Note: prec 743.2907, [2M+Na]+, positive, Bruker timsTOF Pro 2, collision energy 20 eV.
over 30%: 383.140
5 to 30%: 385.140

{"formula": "C19H24N2O3S", "fragments": "383.140 C19H24N2NaO3S+"}
